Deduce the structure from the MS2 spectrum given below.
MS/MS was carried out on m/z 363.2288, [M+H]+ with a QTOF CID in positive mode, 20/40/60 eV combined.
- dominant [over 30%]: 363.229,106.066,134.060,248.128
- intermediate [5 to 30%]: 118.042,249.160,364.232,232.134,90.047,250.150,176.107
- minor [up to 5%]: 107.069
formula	C20H30N2O4
groups	carboxylic acid; amide; tertiary amine; benzene ring; morpholine
smiles	CC1CN(Cc2ccc(C(=O)NC(C)(C)CCC(=O)O)cc2)CC(C)O1
